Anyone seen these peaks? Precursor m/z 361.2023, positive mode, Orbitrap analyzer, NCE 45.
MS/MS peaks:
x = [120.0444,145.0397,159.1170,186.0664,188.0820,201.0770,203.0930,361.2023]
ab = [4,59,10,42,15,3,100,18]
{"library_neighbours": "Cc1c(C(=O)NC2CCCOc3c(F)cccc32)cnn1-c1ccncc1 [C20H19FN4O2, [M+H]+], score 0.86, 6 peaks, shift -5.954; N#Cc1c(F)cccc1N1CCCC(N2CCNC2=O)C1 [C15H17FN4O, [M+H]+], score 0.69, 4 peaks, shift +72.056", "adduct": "[M+H]+", "formula": "C22H24N4O", "fragments": "203.0930 C10H11N4O+; 201.0770 C10H9N4O+; 188.0820 C10H10N3O+; 186.0664 C10H8N3O+; 159.1170 C12H15+", "smiles": "Cc1c(C(=O)NC(C)c2ccc3c(c2)CCCC3)cnn1-c1ccncc1"}
